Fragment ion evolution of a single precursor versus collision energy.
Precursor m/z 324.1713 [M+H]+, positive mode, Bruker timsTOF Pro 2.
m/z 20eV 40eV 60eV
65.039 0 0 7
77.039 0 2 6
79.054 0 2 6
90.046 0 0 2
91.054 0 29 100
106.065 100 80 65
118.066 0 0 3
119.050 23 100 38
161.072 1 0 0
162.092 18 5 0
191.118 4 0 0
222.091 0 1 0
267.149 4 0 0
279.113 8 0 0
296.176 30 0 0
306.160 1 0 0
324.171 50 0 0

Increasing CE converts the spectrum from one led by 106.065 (C7H8N+) to one led by 91.054 (C7H7+).
Give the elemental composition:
C19H21N3O2
2D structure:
C1c2ccccc2NC(=O)CN1Cc1cccc(C(=O)N(C)C)c1
